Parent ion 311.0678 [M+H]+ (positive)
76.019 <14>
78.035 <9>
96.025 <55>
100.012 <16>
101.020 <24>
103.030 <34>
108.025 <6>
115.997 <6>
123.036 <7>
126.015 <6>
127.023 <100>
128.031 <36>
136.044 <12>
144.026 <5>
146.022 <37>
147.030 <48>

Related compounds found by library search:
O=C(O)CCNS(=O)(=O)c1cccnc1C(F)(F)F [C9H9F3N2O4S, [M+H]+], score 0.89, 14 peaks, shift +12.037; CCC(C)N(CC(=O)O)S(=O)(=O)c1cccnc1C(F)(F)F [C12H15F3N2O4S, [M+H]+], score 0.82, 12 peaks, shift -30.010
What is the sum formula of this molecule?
C11H13F3N2O3S
Formula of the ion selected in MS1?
C11H14F3N2O3S+
Which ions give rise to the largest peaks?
146.022 C6H3F3N+, 136.044 C4H10NO2S+, 128.031 C6H4F2N+, 126.015 C6H2F2N+
Functional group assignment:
sulfonamide, pyridine, trifluoromethyl
Annotation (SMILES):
O=S(=O)(NCC1CCCO1)c1cccnc1C(F)(F)F
Instrument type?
Bruker timsTOF Pro 2
CE:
60 eV
Collision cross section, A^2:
157.1
